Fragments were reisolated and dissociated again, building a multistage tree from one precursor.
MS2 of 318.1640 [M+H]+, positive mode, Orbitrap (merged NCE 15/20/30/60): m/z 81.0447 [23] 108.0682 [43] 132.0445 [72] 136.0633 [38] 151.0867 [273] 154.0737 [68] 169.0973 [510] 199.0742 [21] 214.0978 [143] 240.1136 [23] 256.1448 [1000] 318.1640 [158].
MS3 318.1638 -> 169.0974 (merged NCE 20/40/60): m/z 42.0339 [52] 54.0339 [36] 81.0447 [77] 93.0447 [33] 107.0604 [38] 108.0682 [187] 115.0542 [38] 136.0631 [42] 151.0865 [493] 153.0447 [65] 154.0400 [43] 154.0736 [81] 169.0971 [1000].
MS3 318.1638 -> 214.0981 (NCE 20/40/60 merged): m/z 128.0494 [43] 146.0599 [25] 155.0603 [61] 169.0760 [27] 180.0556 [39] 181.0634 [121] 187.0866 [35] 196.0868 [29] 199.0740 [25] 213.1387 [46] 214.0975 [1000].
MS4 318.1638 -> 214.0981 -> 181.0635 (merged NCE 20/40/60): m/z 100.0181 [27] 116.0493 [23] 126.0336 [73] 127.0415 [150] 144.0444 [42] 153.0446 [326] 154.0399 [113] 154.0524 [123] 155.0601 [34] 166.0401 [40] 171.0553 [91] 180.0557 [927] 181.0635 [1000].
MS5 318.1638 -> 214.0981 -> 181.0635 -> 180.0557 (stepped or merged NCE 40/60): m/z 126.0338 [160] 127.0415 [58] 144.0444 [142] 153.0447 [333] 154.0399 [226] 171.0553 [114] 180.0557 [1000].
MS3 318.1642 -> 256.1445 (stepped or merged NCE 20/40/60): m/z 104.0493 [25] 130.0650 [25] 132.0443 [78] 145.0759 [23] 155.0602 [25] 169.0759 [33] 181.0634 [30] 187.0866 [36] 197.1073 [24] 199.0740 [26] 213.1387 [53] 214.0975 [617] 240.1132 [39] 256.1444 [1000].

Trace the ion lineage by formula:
C17H24N3OS+ -(C5H12S)-> C12H12N3O+ -(CH5O)-> C11H7N3+ -(H)-> C11H6N3+
C17H24N3OS+ -(C2H6S)-> C15H18N3O+
{"formula": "C17H23N3OS", "smiles": "CCSCc1cccc(NC(=O)c2cc(C(C)C)n(C)n2)c1"}
